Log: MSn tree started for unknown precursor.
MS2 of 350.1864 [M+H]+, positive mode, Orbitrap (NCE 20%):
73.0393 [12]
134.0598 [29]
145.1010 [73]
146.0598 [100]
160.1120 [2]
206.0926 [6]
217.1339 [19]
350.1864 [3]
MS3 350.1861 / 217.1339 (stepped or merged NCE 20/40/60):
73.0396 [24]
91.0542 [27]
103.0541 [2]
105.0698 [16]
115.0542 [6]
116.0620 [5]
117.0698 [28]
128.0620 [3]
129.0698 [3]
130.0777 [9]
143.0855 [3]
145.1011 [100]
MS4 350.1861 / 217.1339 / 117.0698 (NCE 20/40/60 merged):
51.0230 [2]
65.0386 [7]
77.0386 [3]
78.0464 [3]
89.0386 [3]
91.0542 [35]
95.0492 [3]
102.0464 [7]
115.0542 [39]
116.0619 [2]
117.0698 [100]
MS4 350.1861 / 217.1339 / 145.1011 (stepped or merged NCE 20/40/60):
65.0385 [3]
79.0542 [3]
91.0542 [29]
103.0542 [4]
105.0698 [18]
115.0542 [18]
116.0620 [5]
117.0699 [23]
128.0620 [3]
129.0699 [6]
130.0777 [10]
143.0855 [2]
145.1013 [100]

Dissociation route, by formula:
C21H24N3O2+, minus C8H7NO gives C13H17N2O+, minus C4H8N2O gives C9H9+
C21H24N3O2+, minus C8H7NO gives C13H17N2O+, minus C2H4N2O gives C11H13+
formula: C21H23N3O2
smiles: O=C1Cc2cc(CNC(=O)NC3CCCCc4ccccc43)ccc2N1
name: 3-[(2-oxo-2,3-dihydro-1H-indol-5-yl)methyl]-1-{6,7,8,9-tetrahydro-5H-benzo[7]annulen-5-yl}urea
